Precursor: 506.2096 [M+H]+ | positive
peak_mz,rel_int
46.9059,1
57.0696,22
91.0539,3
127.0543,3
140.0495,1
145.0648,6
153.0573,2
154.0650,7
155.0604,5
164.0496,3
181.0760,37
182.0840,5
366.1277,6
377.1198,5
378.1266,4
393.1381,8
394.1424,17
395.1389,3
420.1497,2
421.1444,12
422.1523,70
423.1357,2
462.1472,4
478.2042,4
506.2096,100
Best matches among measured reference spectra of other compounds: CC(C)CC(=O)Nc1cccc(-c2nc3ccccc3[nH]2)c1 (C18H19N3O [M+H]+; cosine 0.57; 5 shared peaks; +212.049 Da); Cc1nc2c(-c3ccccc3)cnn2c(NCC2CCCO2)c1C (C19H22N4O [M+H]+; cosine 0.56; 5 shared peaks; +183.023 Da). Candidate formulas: C29H24FN7O (-0.6 ppm), C13H29F6N9O3S (+1.0 ppm), C20H27N9O7 (-2.0 ppm), C18H26F3N9O5 (+2.8 ppm); 144 CHNOPSFCl formulas within 5 ppm. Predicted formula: C29H24FN7O. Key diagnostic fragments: 57.0696 = butyl cation. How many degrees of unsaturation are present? 21. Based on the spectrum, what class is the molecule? Organoheterocyclic compounds > Pyridines and derivatives > Phenylpyridines. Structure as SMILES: CC(C)CC(=O)Nc1cncc(-c2ccc3[nH]nc(-c4nc5c(-c6cccc(F)c6)cncc5[nH]4)c3c2)c1. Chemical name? Adavivint. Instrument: Orbitrap ID-X, MSn scans merged into one pseudo-MS2. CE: merged NCE 20/40/60.
